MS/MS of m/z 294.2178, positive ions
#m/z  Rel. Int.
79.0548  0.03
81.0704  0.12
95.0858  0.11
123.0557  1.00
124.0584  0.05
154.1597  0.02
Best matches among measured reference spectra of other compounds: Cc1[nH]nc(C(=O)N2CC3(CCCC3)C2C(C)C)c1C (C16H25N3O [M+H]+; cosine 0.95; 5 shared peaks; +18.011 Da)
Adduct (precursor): [M+H]+
Which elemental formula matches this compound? C16H27N3O2
Product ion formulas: 123.0557 C6H7N2O+; 95.0858 C7H11+; 81.0704 C6H9+
Write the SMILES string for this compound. C1CCCC1(CO)C(NC(=O)c1n[nH]c(C)c1C)C(C)C
Q: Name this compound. N-{1-[1-(hydroxymethyl)cyclopentyl]-2-methylpropyl}-4,5-dimethyl-1H-pyrazole-3-carboxamide
Which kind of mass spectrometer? Bruker timsTOF Pro 2
Which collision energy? 40 eV
Collision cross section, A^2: 169.9
